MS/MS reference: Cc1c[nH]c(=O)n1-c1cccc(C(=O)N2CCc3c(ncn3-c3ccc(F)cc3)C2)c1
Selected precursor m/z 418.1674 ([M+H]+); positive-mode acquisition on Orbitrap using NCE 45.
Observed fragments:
#Peak m/z	norm. int.
173.071	35
174.071	4
189.082	13
191.081	10
201.065	34
201.083	39
205.061	2
219.076	100
